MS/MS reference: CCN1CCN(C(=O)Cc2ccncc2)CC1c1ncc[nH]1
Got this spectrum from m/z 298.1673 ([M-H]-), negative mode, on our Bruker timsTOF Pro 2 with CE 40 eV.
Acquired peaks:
Abundant: 179.130 [C9H15N4-]
Less abundant: 118.030 [C7H4NO-]; 93.045 [C5H5N2-]
Low abundance: 107.052; 107.047
Collision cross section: 171.8
